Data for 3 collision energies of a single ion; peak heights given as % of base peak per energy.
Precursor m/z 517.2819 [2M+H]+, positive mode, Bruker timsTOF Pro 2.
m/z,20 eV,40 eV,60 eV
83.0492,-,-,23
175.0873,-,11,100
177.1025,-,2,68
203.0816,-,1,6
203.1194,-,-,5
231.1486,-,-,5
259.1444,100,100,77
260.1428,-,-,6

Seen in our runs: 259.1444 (C15H19N2O2+) tops the low-energy scan, 175.0873 (C10H11N2O+) tops the high-energy scan.
Q: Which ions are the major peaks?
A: 259.1444 C15H19N2O2+, 177.1025 C10H13N2O+, 175.0873 C10H11N2O+, 83.0492 C5H7O+
Q: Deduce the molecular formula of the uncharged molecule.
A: C15H18N2O2
Q: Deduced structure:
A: CC1CC1C(=O)Nc1ccc(N2CCCC2=O)cc1
Q: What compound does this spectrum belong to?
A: 2-methyl-N-[4-(2-oxopyrrolidin-1-yl)phenyl]cyclopropane-1-carboxamide
